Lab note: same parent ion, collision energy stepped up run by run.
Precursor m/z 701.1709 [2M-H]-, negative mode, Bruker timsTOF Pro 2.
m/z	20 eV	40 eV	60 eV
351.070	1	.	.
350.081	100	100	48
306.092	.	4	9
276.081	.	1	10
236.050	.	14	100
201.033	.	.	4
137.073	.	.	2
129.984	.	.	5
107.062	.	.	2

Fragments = 236.050 C10H10N3O2S-
Formula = C15H17N3O5S
Smiles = Cc1ccc(NS(=O)(=O)c2cnn(C3CCOC3)c2)cc1C(=O)O
